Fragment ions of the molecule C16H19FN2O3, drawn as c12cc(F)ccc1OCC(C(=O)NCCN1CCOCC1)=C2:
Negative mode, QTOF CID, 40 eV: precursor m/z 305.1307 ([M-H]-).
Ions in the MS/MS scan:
101.0398: 40 | 121.0456: 58 | 149.0408: 100
CCS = 177.2
